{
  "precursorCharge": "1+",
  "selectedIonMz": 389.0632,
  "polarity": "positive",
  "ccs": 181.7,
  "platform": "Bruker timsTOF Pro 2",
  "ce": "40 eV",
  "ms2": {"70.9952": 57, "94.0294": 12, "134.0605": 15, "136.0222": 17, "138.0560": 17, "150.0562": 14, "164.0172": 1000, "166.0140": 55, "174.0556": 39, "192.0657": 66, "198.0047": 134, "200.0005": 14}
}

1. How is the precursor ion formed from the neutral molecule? [M+H]+
2. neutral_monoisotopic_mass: 388.0551
3. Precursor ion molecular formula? C18H17N2O4S2+
4. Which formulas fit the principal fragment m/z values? 198.0047 C8H8NOS2+, 192.0657 C10H10NO3+, 174.0556 C10H8NO2+, 164.0172 C8H6NOS+, 70.9952 C3H3S+
5. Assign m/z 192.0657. C10H10NO3+
6. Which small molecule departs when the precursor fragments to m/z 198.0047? C10H9NO3
7. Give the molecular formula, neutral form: C18H16N2O4S2
8. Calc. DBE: 12
9. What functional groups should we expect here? amide, thioether, benzene ring, furan, thiazole
10. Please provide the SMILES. O=C(CCSCc1csc(-c2ccco2)n1)Nc1ccc2c(c1)OCO2
11. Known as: N-(1,3-dioxaindan-5-yl)-3-({[2-(furan-2-yl)-1,3-thiazol-4-yl]methyl}sulfanyl)propanamide
